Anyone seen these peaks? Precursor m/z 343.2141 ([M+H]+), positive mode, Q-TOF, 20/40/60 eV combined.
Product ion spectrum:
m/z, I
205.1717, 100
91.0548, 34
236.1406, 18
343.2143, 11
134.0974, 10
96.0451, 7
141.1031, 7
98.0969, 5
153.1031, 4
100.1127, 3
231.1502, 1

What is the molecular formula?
C19H26N4O2
Which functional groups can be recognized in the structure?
tertiary amine; urea; benzene ring; piperazine
SMILES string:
Cc1cc(CNC(=O)N2CCN(Cc3ccccc3)C(C)(C)C2)on1
